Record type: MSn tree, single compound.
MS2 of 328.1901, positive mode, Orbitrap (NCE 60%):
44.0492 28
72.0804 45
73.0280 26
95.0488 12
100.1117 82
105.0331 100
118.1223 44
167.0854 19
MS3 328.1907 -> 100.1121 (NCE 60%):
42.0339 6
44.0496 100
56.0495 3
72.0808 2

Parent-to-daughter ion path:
C20H26NO3+ -(C14H12O3)-> C6H14N+
{"adduct": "[M+H]+", "formula": "C20H25NO3", "name": "Benactyzine", "smiles": "CCN(CC)CCOC(=O)C(O)(c1ccccc1)c1ccccc1"}
